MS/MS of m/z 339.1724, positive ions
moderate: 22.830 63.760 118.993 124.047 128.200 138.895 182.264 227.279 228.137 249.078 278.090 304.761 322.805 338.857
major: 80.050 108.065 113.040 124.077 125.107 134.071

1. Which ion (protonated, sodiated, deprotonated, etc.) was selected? [M+H]+
2. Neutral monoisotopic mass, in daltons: 338.1642
3. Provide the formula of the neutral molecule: C17H23FN2O4
4. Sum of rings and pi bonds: 7
5. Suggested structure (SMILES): COCC1(C(N)=O)CCCN1C(=O)C(C)(C)Oc1ccc(F)cc1
6. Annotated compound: 1-[2-(4-fluorophenoxy)-2-methylpropanoyl]-2-(methoxymethyl)pyrrolidine-2-carboxamide
7. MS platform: Bruker timsTOF Pro 2
8. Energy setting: 60 eV
